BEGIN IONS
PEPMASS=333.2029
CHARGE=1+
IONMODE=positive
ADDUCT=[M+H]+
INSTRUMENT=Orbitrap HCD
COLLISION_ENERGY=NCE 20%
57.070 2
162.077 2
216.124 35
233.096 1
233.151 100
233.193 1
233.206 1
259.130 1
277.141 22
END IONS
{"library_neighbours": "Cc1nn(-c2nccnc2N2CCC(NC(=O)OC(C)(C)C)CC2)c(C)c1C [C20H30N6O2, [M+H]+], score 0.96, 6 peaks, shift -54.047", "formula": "C16H24N6O2", "fragments": "277.141 C12H17N6O2+; 233.151 C11H17N6+; 216.124 C11H14N5+", "smiles": "C1CC(NC(=O)OC(C)(C)C)CCN1c1nccn2c(C)nnc12"}
